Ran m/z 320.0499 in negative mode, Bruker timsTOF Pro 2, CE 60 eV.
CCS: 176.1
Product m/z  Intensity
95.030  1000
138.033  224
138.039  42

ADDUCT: [M-H]-
FORMULA: C16H13ClFNO3
FRAGMENTS: 95.030 C6H4F-
GROUPS: carboxylic acid, amide, benzene ring, aryl fluoride, aryl chloride
SMILES: O=C(O)CC(NC(=O)c1ccc(F)cc1)c1cccc(Cl)c1
